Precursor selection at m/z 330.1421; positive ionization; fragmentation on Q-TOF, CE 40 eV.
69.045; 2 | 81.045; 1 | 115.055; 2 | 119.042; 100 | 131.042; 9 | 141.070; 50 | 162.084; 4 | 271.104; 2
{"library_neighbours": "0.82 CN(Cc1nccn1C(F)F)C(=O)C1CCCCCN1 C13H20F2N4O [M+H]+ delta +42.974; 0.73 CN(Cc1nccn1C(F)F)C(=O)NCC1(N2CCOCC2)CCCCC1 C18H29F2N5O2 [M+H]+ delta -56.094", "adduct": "[M+H]+", "formula": "C18H17F2N3O", "smiles": "CN(Cc1nccn1C(F)F)C(=O)Cc1ccc2ccccc2c1", "name": "N-{[1-(difluoromethyl)-1H-imidazol-2-yl]methyl}-N-methyl-2-(naphthalen-2-yl)acetamide"}
